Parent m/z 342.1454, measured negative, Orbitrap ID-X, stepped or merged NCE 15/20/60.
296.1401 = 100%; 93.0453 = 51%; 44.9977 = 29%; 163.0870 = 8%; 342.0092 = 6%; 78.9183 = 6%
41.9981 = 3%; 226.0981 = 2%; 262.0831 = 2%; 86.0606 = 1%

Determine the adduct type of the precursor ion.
[M+HCOO]-
Neutral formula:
C17H19N3O2
Fragment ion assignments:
296.1401 C17H18N3O2-; 163.0870 C9H11N2O-; 93.0453 C5H5N2-
Which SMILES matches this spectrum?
CC(C)C(=O)Nc1cc(C(=O)NCc2ccccc2)ccn1
